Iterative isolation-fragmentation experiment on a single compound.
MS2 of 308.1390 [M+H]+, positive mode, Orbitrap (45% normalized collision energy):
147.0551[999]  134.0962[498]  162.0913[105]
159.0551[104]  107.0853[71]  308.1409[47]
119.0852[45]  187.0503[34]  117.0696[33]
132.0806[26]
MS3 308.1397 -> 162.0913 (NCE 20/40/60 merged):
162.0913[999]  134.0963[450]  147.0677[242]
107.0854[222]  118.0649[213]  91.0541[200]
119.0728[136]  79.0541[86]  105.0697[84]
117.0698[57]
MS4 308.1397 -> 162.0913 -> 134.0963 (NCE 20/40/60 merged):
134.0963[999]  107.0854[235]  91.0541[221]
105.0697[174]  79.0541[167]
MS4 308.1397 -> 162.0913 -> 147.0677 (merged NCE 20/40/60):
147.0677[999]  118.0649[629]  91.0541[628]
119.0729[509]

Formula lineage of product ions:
C18H18N3O2+ -(C8H6N2O)-> C10H12NO+ -(CO)-> C9H12N+
C18H18N3O2+ -(C8H6N2O)-> C10H12NO+ -(CH3)-> C9H9NO+
1. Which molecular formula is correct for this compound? C18H17N3O2
2. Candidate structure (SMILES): Cc1cc(C)cc(NC(=O)Cn2cnc3ccccc3c2=O)c1
